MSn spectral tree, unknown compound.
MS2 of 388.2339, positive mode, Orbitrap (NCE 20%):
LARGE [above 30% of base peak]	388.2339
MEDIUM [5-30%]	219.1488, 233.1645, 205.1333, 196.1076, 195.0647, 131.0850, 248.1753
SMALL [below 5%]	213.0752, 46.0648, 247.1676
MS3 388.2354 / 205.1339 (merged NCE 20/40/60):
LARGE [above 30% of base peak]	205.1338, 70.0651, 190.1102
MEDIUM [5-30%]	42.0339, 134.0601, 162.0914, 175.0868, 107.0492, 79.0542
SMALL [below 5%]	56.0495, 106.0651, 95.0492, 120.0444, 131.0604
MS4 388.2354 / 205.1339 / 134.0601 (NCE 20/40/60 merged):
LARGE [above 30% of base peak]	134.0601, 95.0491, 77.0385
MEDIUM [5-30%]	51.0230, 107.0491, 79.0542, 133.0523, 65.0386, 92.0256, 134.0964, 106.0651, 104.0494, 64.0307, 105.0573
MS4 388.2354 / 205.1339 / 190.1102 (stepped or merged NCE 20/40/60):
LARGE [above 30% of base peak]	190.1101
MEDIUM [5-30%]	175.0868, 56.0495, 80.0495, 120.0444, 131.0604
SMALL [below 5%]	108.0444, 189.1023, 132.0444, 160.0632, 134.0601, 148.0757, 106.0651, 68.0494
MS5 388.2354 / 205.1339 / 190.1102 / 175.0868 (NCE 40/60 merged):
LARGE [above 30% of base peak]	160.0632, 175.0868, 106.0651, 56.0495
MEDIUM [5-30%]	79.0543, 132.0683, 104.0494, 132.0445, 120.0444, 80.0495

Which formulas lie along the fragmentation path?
C20H30N5O3+, minus C8H13N3O2 gives C12H17N2O+, minus C4H9N gives C8H8NO+
C20H30N5O3+, minus C8H13N3O2 gives C12H17N2O+, minus CH3 gives C11H14N2O+, minus CH3 gives C10H11N2O+
ADDUCT: [M+H]+
FORMULA: C20H29N5O3
NAME: urapidil
SMILES: COc1ccccc1N1CCN(CCCNc2cc(=O)n(C)c(=O)n2C)CC1
